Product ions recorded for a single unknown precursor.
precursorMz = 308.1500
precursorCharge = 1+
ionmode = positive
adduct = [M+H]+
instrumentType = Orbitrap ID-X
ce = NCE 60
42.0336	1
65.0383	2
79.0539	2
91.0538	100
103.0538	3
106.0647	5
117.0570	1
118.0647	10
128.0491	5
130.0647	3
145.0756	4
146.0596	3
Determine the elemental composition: C17H17N5O
Identify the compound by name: 5-Amino-N,1-dibenzyl-1H-1,2,3-triazole-4-carboxamide
Inferred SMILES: Nc1c(C(=O)NCc2ccccc2)nnn1Cc1ccccc1
